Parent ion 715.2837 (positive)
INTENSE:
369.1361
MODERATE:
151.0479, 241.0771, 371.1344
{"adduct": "[2M+Na]+", "neutral_mass": "346.1463", "formula": "C17H22N4O2S", "groups": "amide; urea; benzene ring; piperidine; thiazole", "smiles": "CC(=O)NCCNC(=O)N1CCCCC1c1nc2ccccc2s1", "instrument": "Bruker timsTOF Pro 2", "collision_energy": "stepped 20/40/60 eV", "ccs": "255.7"}
